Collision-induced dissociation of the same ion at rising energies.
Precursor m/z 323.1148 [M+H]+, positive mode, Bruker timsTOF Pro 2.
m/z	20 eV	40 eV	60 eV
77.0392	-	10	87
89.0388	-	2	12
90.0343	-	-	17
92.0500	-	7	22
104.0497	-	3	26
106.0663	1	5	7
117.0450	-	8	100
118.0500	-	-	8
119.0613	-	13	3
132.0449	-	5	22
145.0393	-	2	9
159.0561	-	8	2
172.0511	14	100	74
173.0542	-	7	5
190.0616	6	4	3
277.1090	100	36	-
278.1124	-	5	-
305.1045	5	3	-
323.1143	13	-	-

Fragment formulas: 277.1090 C16H13N4O+, 172.0511 C9H6N3O+, 132.0449 C8H6NO+, 104.0497 C7H6N+, 92.0500 C6H6N+, 90.0343 C6H4N+, 89.0388 C7H5+, 77.0392 C6H5+. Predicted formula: C17H14N4O3. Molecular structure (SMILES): O=C(O)Cc1cccc(NC(=O)c2ncn(-c3ccccc3)n2)c1. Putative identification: 2-[3-(1-phenyl-1H-1,2,4-triazole-3-amido)phenyl]acetic acid.
